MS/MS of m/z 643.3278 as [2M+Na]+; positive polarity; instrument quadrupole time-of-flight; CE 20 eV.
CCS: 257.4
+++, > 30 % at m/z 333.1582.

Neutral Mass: 310.1681
Formula: C19H22N2O2
Fragments: 333.1582 C19H22N2NaO2+
